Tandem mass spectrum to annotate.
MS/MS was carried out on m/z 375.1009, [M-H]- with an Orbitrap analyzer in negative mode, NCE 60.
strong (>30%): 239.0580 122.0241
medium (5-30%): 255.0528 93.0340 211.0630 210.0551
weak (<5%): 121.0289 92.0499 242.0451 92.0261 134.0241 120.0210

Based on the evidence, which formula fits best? C18H20N2O5S. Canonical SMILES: CCN(CC)S(=O)(=O)c1ccc(NC(=O)c2ccc3c(c2)OCO3)cc1.
